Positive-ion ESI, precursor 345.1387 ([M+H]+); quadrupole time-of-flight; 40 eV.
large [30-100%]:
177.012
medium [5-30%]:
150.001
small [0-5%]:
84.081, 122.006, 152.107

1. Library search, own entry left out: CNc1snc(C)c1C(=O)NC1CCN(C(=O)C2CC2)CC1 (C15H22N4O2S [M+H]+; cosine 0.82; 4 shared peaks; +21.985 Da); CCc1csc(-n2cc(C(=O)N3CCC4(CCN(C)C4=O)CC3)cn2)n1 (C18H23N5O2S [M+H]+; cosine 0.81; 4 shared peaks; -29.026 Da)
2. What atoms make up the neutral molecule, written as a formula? C17H20N4O2S
3. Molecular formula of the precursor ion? C17H21N4O2S+
4. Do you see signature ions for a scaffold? 84.081 = tetrahydropyridinium (piperidine type)
5. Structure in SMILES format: O=C(NC1CCN(C(=O)C2CC2)CC1)c1c[nH]nc1-c1ccsc1
